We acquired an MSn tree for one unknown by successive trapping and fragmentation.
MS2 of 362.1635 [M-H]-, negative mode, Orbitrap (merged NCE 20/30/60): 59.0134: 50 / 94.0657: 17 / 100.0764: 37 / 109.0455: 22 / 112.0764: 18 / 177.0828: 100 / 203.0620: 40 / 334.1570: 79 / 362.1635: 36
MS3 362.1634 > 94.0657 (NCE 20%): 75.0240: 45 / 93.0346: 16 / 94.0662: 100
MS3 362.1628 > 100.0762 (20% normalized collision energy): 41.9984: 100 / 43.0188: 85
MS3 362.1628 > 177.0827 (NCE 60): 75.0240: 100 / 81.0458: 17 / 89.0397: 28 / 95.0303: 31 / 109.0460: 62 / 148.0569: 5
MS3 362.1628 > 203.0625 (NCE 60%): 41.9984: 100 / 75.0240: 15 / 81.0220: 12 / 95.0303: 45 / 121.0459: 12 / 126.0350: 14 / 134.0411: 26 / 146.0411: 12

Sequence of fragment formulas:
C17H21FN5O3- -(C11H13FN4O3)-> C6H8N-
C17H21FN5O3- -(C12H11FN4O2)-> C5H10NO-
1. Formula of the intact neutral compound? C17H22FN5O3
2. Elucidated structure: C(O)C1CN(C(=O)Nc2nnn(Cc3cccc(F)c3)c2C)CC(C)O1
